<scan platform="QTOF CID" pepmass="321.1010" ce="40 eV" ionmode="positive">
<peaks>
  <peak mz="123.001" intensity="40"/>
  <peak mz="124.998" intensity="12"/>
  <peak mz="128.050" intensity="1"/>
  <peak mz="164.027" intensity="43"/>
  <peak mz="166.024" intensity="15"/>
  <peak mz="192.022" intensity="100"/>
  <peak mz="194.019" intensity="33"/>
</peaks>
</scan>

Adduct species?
[M+H]+
Which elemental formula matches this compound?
C16H17ClN2O3
Predicted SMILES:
COC(=O)C(NC(=O)c1c(Cl)c2ccccc2n1C)C1CC1
